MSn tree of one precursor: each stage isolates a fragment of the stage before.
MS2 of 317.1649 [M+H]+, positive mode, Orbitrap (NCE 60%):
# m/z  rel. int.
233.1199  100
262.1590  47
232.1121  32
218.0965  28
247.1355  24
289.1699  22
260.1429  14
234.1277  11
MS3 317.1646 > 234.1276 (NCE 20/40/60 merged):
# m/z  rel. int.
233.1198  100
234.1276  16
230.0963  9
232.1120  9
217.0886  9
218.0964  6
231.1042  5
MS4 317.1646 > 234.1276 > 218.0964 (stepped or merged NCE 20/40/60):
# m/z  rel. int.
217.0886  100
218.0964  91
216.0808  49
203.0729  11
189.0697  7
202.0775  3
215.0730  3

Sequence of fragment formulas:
C21H21N2O+ -(C4H5NO)-> C17H16N+ -(CH4)-> C16H12N+
{"formula": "C21H20N2O", "name": "N-cyclopropyl-2-(2,4-dimethylphenyl)quinoline-4-carboxamide", "smiles": "Cc1ccc(-c2cc(C(=O)NC3CC3)c3ccccc3n2)c(C)c1"}
